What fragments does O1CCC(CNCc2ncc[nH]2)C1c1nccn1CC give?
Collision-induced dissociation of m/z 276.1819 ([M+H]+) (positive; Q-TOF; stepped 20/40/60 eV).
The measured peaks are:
high [30-100%]	167.1187 [C9H15N2O+] 208.1452 [C11H18N3O+] 276.1828 [C14H22N5O+]
mid [5-30%]	81.0449 [C4H5N2+] 121.0764 [C7H9N2+] 165.1027 [C9H13N2O+] 179.1185 [C10H15N2O+] 196.1454 [C10H18N3O+]
